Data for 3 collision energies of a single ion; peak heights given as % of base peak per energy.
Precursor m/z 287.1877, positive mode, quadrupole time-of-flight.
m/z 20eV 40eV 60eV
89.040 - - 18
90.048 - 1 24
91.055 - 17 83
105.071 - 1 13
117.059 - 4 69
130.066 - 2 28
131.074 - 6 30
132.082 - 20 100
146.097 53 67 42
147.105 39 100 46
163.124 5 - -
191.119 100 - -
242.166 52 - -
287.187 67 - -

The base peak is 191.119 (C11H15N2O+) when the collision energy is low and 132.082 (C9H10N+) when it is high.
How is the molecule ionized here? [M+H]+
Predicted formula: C16H22N4O
Which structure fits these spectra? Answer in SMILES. CCC(Nc1cccc(Cn2nc(C)cc2C)c1)C(N)=O
